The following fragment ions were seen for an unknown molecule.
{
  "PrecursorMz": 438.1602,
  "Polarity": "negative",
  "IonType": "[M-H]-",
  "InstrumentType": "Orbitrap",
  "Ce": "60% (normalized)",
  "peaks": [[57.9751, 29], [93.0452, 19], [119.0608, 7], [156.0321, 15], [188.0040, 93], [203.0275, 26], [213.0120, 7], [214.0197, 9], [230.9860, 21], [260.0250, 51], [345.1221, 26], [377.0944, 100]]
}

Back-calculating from [M-H]-, 438.1602 + 1.0073 yields a neutral mass of 439.1675 Da.
89 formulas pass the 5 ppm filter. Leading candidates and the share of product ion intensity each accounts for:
C22H25N5O3S -0.8 ppm, 100%
C18H29F3N3O2PS +1.0 ppm, 100%
C16H26N9O2PS +1.6 ppm, 100%
Fragment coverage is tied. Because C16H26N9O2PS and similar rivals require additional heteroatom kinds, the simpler C22H25N5O3S is chosen (-0.8 ppm; RDBE 13).
Sub-formulas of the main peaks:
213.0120 C11H5N2OS-, loss of C11H19N3O2
203.0275 C10H7N2OS-, loss of C12H17N3O2
119.0608 C7H7N2-, loss of C15H17N3O3S
93.0452 C5H5N2-, loss of C17H19N3O3S
57.9751 CNS-, loss of C21H24N4O3
Which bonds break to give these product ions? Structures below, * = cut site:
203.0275 *C(=S)Nc1c(*)[nH]c2ccc(OC)cc12
93.0452 *N(*)c1ccccn1
Best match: ETHYL 5-METHOXY-3-{[4-(PYRIDIN-2-YL)PIPERAZINE-1-CARBOTHIOYL]AMINO}-1H-INDOLE-2-CARBOXYLATE (C22H25N5O3S), SMILES CCOC(=O)c1[nH]c2ccc(OC)cc2c1NC(=S)N1CCN(c2ccccn2)CC1
